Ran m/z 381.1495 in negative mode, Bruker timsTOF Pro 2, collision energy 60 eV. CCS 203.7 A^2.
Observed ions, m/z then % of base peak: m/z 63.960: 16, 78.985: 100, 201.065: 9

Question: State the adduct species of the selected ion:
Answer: [M+HCOO]-
Question: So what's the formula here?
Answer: C17H24N2O3S
Question: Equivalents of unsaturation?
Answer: 7
Question: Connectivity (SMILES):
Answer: CS(=O)(=O)C1CCN(C(=O)NCC2CC(c3ccccc3)C2)C1
